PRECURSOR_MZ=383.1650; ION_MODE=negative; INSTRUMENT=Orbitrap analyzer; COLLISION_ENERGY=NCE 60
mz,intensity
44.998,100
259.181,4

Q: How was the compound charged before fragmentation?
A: [M+HCOO]-
Q: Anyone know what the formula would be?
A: C17H26N2O3S
Q: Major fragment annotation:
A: 259.181 C16H23N2O-
Q: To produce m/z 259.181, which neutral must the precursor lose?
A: C2H4O4S
Q: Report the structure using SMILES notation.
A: CCC(NC(=O)C1CCCN(S(C)(=O)=O)C1)c1ccc(C)cc1
